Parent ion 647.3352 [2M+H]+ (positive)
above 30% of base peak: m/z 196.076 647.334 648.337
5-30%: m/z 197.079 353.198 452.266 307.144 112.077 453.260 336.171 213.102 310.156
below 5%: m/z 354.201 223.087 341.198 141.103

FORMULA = C19H21N3O2
GROUPS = amide, secondary amine, aniline nitrogen, benzene ring
SMILES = O=C(NC1COC2(CNC2)C1)c1ccccc1Nc1ccccc1
INSTRUMENT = Bruker timsTOF Pro 2
COLLISION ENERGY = 40 eV
CCS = 244.9
